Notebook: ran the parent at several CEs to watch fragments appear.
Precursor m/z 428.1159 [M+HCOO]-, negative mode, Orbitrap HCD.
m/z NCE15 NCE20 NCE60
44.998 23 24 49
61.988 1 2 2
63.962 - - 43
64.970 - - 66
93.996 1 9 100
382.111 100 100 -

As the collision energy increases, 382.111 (C16H21ClN5O2S-) gives way to 93.996 (CH4NO2S-) as the dominant ion.
Q: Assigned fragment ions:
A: 382.111 C16H21ClN5O2S-; 93.996 CH4NO2S-; 64.970 HO2S-; 63.962 O2S-
Q: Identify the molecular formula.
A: C16H22ClN5O2S
Q: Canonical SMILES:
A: CNS(=O)(=O)C1CCN(Cc2nnc(-c3ccc(Cl)cc3)n2C)CC1
